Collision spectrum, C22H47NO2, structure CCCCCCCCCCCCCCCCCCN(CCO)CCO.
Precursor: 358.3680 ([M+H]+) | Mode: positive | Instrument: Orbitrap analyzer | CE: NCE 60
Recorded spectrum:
41.0386=0.16 C3H5+|42.0338=0.12 C2H4N+|43.0542=0.15 C3H7+|44.0494=0.26 C2H6N+|45.0334=0.09 C2H5O+|57.0698=0.66 C4H9+|70.0650=1.00 C4H8N+|71.0854=0.21 C5H11+|88.0755=0.87 C4H10NO+|102.0912=0.20 C5H12NO+|106.0861=0.29 C4H12NO2+
